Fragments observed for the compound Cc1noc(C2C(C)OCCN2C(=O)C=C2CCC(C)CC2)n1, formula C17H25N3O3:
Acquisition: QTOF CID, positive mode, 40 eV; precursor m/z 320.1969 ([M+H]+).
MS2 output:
- BIG PEAKS (over 30%): 137.0968 109.1021 100.0768
- MID-SIZE PEAKS (5 to 30%): 119.0865 95.0866 93.0712 91.0554 81.0711
CCS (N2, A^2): 258.8
